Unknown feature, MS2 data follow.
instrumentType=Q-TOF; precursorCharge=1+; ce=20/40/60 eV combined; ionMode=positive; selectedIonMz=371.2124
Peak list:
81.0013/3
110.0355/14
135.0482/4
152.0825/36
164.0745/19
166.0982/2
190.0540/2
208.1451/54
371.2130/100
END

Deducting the [M+H]+ adduct from the precursor gives 371.2124 - 1.0073 = 370.2051 Da.
49 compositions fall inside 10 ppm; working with C17H30N4O3S (+3.4 ppm; RDBE 5).
The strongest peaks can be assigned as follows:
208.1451 C11H18N3O+, loss of C6H13NO2S
164.0745 C6H14NO2S+, loss of C11H17N3O
152.0825 C7H10N3O+, loss of C10H21NO2S
135.0482 C5H11O2S+, loss of C12H20N4O
81.0013 CH5O2S+, loss of C16H26N4O
The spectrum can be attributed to 6-methyl-N-[1-(2-methylpropyl)-5-(propan-2-yl)-1H-pyrazol-4-yl]-1,1-dioxo-1lambda6,4-thiazepane-4-carboxamide, C17H30N4O3S, CC(C)Cn1ncc(NC(=O)N2CCS(=O)(=O)CC(C)C2)c1C(C)C.
